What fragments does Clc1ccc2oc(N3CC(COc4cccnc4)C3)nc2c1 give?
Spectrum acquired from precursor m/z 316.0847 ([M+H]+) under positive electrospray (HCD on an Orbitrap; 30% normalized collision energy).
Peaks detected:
96.0443[18] = C5H6NO+; 133.0521[19]; 136.0755[18] = C8H10NO+; 146.0599[15] = C9H8NO+; 148.0755[100] = C9H10NO+; 181.0163[21] = C8H6ClN2O+; 221.0477[26] = C11H10ClN2O+; 316.0846[41] = C16H15ClN3O2+
